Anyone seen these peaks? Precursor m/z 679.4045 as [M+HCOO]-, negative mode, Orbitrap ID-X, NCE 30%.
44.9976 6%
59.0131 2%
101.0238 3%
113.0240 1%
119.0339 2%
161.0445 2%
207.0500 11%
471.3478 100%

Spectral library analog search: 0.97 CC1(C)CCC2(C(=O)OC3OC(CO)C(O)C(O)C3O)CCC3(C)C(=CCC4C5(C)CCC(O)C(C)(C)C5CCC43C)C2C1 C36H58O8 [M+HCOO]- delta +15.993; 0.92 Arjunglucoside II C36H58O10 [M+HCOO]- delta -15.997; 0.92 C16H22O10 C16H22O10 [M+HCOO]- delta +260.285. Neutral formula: C36H58O9. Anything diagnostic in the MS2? 59.0131 = acetate or sugar cross-ring ion. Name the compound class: Lipids and lipid-like molecules > Prenol lipids. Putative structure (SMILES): CC1(C)CCC2(C(=O)OC3OC(CO)C(O)C(O)C3O)CCC3(C)C(=CCC4C5(C)CCC(O)C(C)(CO)C5CCC43C)C2C1.
